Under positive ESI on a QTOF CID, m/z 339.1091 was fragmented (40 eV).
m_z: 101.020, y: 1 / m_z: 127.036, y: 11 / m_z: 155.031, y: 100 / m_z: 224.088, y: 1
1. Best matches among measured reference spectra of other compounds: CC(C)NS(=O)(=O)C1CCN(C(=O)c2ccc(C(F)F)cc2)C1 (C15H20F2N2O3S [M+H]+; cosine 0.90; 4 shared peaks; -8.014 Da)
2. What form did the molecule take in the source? [M+H]+
3. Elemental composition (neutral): C15H16F2N4OS
4. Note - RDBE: 9
5. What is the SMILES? Cc1nsc(N2CCN(C(=O)c3cc(F)c(C)cc3F)CC2)n1
6. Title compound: 1-(2,5-difluoro-4-methylbenzoyl)-4-(3-methyl-1,2,4-thiadiazol-5-yl)piperazine
